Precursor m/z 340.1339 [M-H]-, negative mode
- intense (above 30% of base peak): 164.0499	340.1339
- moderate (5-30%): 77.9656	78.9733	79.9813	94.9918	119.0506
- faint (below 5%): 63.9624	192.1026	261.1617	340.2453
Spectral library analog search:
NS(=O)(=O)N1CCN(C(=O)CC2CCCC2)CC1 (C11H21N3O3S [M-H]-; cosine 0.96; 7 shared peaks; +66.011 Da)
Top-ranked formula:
C15H23N3O4S
Please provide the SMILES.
CCOc1ccc(CCC(=O)N2CCN(S(N)(=O)=O)CC2)cc1
Instrument:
Bruker timsTOF Pro 2
Which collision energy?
20/40/60 eV combined
Collision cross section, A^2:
176.1
